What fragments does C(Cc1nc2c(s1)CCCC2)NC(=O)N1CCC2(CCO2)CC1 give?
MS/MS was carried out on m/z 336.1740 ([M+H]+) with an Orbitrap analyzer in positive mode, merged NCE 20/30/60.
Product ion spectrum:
Major: 128.107, 166.068, 209.074
Moderate: 79.054, 153.061, 336.175
Minor: 113.042, 138.037
